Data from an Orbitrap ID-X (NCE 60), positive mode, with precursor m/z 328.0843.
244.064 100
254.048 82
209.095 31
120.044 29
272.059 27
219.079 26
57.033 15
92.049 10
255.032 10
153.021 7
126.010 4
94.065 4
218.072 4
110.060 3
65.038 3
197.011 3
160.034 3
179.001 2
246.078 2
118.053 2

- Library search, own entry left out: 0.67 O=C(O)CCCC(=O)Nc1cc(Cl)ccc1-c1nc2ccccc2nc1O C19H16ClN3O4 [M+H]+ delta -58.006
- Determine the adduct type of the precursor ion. [M+H]+
- Formulas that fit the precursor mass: C8H15F5N3O3P (-0.3 ppm), C17H14ClN3O2 (-1.3 ppm), C12H14ClF4N3O (+2.7 ppm); 33 CHNOPSFCl formulas within 5 ppm
- Provide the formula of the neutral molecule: C17H14ClN3O2
- Suggested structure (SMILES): CCC(=O)Nc1ccccc1-c1nc2cc(Cl)ccc2[nH]c1=O
